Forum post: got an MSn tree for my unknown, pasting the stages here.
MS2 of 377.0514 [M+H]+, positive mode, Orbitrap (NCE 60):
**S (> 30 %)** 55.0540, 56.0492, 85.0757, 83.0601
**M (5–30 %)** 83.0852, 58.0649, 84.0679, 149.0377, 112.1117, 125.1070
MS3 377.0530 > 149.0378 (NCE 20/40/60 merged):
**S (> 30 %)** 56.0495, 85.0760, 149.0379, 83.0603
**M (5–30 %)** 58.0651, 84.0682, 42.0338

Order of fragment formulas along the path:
C14H22BrN2O3S+ -(C10H13BrO)-> C4H9N2O2S+
1. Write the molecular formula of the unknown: C14H21BrN2O3S
2. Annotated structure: c1cc(S(=O)(=O)N2CCN(C3CCCCC3)CC2)oc1Br
